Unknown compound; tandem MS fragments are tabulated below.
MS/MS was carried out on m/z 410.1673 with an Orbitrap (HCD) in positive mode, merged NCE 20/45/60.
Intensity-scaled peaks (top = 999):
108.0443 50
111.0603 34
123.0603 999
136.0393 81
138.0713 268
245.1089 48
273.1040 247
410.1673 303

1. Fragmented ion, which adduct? [M+H]+
2. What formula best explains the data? C23H21F2N3O2
3. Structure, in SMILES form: Cc1cc(CNC(=O)c2cncc(C(=O)NCc3ccc(F)c(C)c3)c2)ccc1F
